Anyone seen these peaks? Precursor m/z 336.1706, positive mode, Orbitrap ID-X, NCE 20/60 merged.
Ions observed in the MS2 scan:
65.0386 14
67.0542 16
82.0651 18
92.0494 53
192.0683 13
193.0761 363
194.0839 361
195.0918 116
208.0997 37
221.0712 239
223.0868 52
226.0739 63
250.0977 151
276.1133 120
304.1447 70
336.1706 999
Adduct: [M+H]+
Elemental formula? C20H21N3O2
Proposed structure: COC1CCCN(C(=O)c2ccc(-n3cnc4ccccc43)cc2)C1
